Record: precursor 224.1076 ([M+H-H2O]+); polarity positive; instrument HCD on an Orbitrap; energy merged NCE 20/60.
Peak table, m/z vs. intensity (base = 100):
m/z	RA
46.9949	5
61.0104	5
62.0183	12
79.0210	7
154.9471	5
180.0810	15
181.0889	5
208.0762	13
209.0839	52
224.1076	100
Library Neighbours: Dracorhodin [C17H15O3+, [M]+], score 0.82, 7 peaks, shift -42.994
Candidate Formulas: C7H17ClFN5O (+1.3 ppm), C6H17FN5O2P (+2.1 ppm), C15H15NO2 (+2.5 ppm); 7 CHNOPSFCl formulas within 5 ppm
Formula: C15H15NO2
Neutral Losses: CH3 (a methyl radical) to 209.0839
Smiles: Cc1cccc(Nc2ccccc2C(=O)O)c1C
Name: mefenamic acid
